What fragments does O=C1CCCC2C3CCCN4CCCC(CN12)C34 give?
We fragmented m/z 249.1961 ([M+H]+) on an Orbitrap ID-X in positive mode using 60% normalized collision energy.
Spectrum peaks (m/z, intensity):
67.054 | 5 <C5H7+>
70.065 | 15 <C4H8N+>
79.054 | 5 <C6H7+>
84.081 | 16 <C5H10N+>
93.070 | 6 <C7H9+>
96.081 | 7 <C6H10N+>
98.060 | 11 <C5H8NO+>
112.076 | 14 <C6H10NO+>
136.112 | 8 <C9H14N+>
148.112 | 7 <C10H14N+>
150.128 | 14 <C10H16N+>
152.143 | 22 <C10H18N+>
176.107 | 6 <C11H14NO+>
180.139 | 7 <C11H18NO+>
247.181 | 5
249.196 | 100 <C15H25N2O+>
